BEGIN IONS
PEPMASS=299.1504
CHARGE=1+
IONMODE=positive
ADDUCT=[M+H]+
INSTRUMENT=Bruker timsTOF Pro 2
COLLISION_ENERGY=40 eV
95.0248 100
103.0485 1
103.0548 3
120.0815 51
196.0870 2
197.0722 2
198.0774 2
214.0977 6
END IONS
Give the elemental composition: C16H18N4O2. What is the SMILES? O=C(NC(Cc1ccccc1)C(=O)NC1CC1)c1cc[nH]n1.
